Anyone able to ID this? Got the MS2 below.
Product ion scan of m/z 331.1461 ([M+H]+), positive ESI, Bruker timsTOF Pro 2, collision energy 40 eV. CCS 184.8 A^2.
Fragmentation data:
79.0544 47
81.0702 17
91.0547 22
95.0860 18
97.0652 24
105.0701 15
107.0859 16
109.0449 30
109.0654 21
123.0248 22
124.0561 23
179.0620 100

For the [M+H]+ case the neutral comes to 331.1461 - 1.0073 = 330.1388 Da.
Accurate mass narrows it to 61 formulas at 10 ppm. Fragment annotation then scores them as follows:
C11H19FN8OS +0.5 ppm, 100%
C15H20F2N2O4 -0.9 ppm, 100%
C18H19FN2O3 +2.6 ppm, 100%
C13H20ClFN6O +5.2 ppm, 100%
C12H20FN6O2P +5.7 ppm, 100%
C18H19FN2O3 or C15H20F2N2O4? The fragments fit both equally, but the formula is C18H19FN2O3 (+2.6 ppm, RDBE 10).
Product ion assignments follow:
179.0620 C9H8FN2O+, loss of C9H12O2
109.0449 C7H6F+, loss of C11H14N2O3; fluorobenzyl
107.0859 C8H11+, loss of C10H9FN2O3
105.0701 C8H9+, loss of C10H11FN2O3
97.0652 C6H9O+, loss of C12H11FN2O2
95.0860 C7H11+, loss of C11H9FN2O3
91.0547 C7H7+, loss of C11H13FN2O3
81.0702 C6H9+, loss of C12H11FN2O3
79.0544 C6H7+, loss of C12H13FN2O3
Parts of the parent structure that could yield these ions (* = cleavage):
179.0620 *Nc1cc(-c2ccccc2F)on1
97.0652 *C(*)C1CCOCC1
79.0544 *c1ccccc1*
Record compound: rac-(1R,2S)-N-[5-(2-fluorophenyl)-1,2-oxazol-3-yl]-2-(oxan-4-yl)cyclopropane-1-carboxamide [C18H19FN2O3] O=C(Nc1cc(-c2ccccc2F)on1)C1CC1C1CCOCC1
